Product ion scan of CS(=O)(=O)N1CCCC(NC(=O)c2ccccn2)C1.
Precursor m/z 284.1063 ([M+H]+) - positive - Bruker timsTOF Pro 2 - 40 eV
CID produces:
| m/z | rel. int. | ion |
|---|---|---|
| 68.0496 | 21 | C4H6N+ |
| 78.0338 | 239 | C5H4N+ |
| 82.0654 | 57 | C5H8N+ |
| 83.0729 | 92 | C5H9N+ |
| 84.0809 | 999 | C5H10N+ |
| 85.0647 | 22 |  |
| 105.0449 | 83 | C6H5N2+ |
| 106.0294 | 65 | C6H4NO+ |
| 108.0116 | 174 | C2H6NO2S+ |
| 162.0589 | 351 | C6H12NO2S+ |
| 164.0558 | 21 |  |
Ion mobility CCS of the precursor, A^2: 158.9
